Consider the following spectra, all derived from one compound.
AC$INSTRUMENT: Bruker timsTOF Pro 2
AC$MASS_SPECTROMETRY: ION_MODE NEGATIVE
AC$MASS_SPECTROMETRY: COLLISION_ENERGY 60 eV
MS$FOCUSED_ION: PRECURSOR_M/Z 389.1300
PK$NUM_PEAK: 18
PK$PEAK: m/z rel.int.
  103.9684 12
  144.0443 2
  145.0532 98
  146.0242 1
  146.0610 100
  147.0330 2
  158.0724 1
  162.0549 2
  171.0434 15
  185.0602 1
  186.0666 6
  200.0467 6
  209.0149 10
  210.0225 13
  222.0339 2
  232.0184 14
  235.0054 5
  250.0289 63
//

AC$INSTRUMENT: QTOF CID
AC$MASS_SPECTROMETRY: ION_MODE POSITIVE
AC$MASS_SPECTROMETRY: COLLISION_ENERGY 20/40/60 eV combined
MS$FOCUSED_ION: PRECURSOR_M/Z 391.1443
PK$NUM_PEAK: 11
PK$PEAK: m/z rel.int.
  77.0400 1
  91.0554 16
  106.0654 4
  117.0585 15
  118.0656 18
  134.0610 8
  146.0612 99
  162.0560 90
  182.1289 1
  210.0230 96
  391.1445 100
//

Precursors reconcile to 390.1373 from 389.1300 as [M-H]-, 390.1370 from 391.1443 as [M+H]+.
Formula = C18H22N4O4S
Fragments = from the [M-H]- precursor, 250.0289 C10H8N3O3S-, 232.0184 C10H6N3O2S-, 210.0225 C9H8NO3S-, 146.0610 C9H8NO-
Smiles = CN1C(=O)Cc2cc(S(=O)(=O)Nc3nnc(CC4CCCCC4)o3)ccc21
